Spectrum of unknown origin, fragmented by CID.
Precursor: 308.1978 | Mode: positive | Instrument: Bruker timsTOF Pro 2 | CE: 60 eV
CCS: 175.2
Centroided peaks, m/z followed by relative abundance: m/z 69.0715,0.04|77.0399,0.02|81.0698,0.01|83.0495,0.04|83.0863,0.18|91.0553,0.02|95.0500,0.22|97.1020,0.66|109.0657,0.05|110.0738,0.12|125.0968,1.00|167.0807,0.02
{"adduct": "[M+H]+", "fragments": "125.0968 C8H13O+; 109.0657 C7H9O+; 97.1020 C7H13+; 95.0500 C6H7O+; 83.0863 C6H11+; 83.0495 C5H7O+; 69.0715 C5H9+", "formula": "C16H25N3O3", "rdbe": "6", "smiles": "Cc1noc(C2OCCC2CNC(=O)C2C(C)(C)C2(C)C)n1"}
